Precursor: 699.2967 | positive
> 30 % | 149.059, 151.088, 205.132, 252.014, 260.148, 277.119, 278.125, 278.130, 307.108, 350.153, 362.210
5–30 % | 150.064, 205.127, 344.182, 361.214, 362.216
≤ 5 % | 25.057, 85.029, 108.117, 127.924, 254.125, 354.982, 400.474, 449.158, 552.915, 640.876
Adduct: [2M+H]+
Which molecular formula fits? C17H20FN3O4
Fragment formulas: 278.130 C14H17FN3O2+, 150.064 C7H8N3O+, 149.059 C9H9O2+
What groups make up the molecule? carboxylic acid, amide, benzene ring, pyrazole, aryl fluoride
Tentative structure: CCn1nc(C)c(C(=O)Nc2ccc(OC(C)C(=O)O)c(F)c2)c1C
Which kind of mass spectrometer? Bruker timsTOF Pro 2
Collision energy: 60 eV
CCS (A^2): 251.7
